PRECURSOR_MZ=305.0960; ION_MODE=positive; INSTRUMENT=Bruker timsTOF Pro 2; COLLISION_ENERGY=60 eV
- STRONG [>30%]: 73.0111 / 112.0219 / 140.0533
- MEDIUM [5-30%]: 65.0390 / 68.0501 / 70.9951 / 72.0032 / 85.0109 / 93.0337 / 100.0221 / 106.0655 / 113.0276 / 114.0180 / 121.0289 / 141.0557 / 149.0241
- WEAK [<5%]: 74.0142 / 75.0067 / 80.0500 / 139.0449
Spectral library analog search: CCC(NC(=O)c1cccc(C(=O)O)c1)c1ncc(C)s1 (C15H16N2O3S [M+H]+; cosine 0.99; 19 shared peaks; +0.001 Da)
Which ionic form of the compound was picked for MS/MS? [M+H]+
Neutral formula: C15H16N2O3S
Calculate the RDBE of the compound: 9
Assigned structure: CCC(NC(=O)c1ccc(C(=O)O)cc1)c1ncc(C)s1
